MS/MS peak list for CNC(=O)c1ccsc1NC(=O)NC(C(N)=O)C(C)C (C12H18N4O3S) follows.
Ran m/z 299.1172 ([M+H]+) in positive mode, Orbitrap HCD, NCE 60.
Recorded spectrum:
(151.9801 : 100) | (72.0806 : 86) | (126.0007 : 49) | (55.0542 : 17) | (58.0287 : 6) | (183.0224 : 5)
(149.0709 : 5) | (98.0058 : 4) | (169.0068 : 3) | (54.0338 : 3)
